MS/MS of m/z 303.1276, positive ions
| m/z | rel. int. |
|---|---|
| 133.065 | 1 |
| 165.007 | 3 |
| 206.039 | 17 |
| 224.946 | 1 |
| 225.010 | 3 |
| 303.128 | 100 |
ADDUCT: [M+H]+
CANDIDATE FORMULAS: C15H24ClO2P (+0.3 ppm), C15H18N4OS (+0.6 ppm), C11H23FO6S (+1.3 ppm), C13H23N2O2PS (-4.8 ppm), C10H18F4N4S (+4.9 ppm); 20 CHNOPSFCl formulas within 5 ppm
FORMULA: C15H18N4OS
FRAGMENTS: 206.039 C9H8N3OS+
GROUPS: amide, piperidine, thiophene, pyrimidine
SMILES: Cc1nc(N)c2c(C)c(C(=O)N3CCCC4CC43)sc2n1
INSTRUMENT: Orbitrap ID-X
COLLISION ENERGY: 20% (normalized)
